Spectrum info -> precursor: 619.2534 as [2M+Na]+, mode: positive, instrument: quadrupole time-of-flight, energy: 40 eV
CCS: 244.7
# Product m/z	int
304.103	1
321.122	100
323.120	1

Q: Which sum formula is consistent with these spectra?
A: C17H18N2O3
Q: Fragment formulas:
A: 321.122 C17H18N2NaO3+
